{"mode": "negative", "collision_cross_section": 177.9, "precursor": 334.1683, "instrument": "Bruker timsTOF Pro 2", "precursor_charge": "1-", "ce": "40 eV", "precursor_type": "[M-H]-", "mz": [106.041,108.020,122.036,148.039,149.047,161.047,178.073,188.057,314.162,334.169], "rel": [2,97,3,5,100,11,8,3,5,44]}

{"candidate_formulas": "C16H22FN5O2 (-0.5 ppm), C8H24ClF2N9O (-1.4 ppm), C14H21F4N5 (+6.8 ppm), C16H27F2NO2S (+7.5 ppm), C13H26ClN5O3 (+9.4 ppm); 26 CHNOPSFCl formulas within 10 ppm", "formula": "C16H22FN5O2", "neutral_losses": "FH (hydrogen fluoride) to 314.162", "rdbe": "8", "smiles": "C1CCCCC1CC(F)C(=O)NCCc1nnc2c(=O)[nH]ccn12"}
